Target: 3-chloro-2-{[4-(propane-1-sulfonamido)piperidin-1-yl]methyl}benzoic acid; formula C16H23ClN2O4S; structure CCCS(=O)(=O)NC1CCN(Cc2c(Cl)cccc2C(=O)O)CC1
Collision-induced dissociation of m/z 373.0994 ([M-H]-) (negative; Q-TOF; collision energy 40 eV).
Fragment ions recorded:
strong (30-100%) at m/z 329.1088 [C15H22ClN2O2S-]; 287.0621 [C12H16ClN2O2S-]; 161.0391 [C5H9N2O2S-].
medium (5-30%) at m/z 286.0559; 269.0507 [C12H14ClN2OS-]; 148.0427 [C5H10NO2S-]; 122.0272 [C3H8NO2S-]; 107.0166 [C3H7O2S-]; 97.0757 [C5H9N2-]; 79.9796 [H2NO2S-]; 64.9694 [HO2S-]; 63.9621 [O2S-].
weak (0-5%) at m/z 330.0916; 265.1018 [C13H17N2O2S-]; 250.0765; 163.0565; 115.0089.
CCS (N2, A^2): 191.8
